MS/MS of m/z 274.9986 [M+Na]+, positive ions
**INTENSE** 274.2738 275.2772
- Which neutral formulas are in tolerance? C5H7F3O8 (+0.3 ppm), C11H8O5S (+0.5 ppm), C9H10F2O2S2 (+1.4 ppm), C13H5N2O2P (+2.0 ppm), C10H6FN2O3P (-2.5 ppm); 17 CHNOPSFCl formulas within 5 ppm
- Based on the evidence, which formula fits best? C11H8O5S
- MS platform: Orbitrap ID-X
- CE: NCE 30
